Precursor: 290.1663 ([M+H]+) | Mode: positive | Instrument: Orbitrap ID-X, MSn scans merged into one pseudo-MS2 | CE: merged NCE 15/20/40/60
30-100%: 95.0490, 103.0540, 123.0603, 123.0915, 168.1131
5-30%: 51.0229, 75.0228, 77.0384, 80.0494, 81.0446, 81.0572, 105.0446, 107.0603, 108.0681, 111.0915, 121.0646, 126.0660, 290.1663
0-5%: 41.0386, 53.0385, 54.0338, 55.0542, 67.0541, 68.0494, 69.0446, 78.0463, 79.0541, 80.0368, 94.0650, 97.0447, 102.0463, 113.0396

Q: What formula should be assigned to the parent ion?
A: C16H21FN3O+
Q: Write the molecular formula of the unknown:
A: C16H20FN3O
Q: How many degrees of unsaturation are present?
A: 8
Q: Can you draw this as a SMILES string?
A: CC(C)c1cnn(CC(=O)NC(C)c2ccc(F)cc2)c1
